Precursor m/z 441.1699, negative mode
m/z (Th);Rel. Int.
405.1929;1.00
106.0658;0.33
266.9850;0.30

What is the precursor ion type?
[M+Cl]-
Neutral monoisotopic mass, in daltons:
406.2005
Give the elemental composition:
C23H26N4O3
Output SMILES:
O=C(Nc1ccc(C(=O)N2CCCC2)cc1)C(=O)N1CCN(c2ccccc2)CC1
MS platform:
Orbitrap ID-X
Energy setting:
NCE 15/20/60 merged
